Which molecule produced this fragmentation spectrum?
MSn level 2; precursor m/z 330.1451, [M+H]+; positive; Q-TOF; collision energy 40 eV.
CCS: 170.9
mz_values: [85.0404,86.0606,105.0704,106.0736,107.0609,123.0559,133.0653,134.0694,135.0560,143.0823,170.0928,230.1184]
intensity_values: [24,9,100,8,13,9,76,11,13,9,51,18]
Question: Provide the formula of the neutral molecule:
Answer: C17H19N3O4
Question: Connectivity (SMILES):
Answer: O=C(Cc1ccc2c(c1)COC2)NC1COCC1Oc1cn[nH]c1
